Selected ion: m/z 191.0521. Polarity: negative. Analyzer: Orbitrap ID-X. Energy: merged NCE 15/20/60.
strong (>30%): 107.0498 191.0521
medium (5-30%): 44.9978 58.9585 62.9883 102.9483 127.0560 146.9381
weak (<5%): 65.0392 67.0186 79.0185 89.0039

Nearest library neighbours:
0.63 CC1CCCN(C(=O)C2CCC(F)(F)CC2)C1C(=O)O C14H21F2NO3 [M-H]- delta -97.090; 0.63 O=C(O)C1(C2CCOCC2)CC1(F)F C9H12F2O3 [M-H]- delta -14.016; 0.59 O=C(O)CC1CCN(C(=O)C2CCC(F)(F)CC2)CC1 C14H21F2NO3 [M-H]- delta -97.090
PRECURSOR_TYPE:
[M-H]-
Monoisotopic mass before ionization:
192.0598
Suggest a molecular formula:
C8H10F2O3
Structure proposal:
CC1(C(=O)O)CCOC12CC2(F)F
